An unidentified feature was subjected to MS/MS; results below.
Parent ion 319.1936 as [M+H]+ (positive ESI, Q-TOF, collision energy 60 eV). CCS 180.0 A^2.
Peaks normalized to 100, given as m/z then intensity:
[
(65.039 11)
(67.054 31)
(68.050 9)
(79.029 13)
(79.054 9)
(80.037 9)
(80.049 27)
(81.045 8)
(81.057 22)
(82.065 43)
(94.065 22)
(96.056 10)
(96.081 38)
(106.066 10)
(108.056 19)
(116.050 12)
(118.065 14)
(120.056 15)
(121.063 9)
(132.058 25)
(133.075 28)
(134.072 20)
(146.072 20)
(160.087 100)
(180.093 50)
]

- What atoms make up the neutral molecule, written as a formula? C17H23FN4O
- Connectivity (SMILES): c1cncnc1N1CC(F)CC1CN(C)C(=O)CC1C=CCC1
- Assigned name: 2-(cyclopent-2-en-1-yl)-N-{[(2S,4S)-4-fluoro-1-(pyrimidin-4-yl)pyrrolidin-2-yl]methyl}-N-methylacetamide
